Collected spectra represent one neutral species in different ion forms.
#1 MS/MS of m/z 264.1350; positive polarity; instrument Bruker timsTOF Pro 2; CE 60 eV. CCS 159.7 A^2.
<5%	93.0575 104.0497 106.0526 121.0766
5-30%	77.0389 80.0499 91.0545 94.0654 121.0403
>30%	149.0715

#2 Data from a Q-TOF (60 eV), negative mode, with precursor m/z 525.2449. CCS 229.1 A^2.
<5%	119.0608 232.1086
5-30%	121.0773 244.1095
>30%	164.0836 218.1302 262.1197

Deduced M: 263.1277 from 264.1350 as [M+H]+; 263.1261 from 525.2449 as [2M-H]-.
Give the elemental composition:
C13H17N3O3
Annotated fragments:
from the [2M-H]- precursor, 262.1197 C13H16N3O3-, 244.1095 C13H14N3O2-, 218.1302 C12H16N3O-, 164.0836 C8H10N3O-, 121.0773 C7H9N2-
Molecular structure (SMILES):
O=C(O)C1CCN(C(=O)c2n[nH]c3c2CCCC3)C1
